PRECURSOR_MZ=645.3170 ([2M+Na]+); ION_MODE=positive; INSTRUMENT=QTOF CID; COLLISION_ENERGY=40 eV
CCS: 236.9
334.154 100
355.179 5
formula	C18H21N3O2
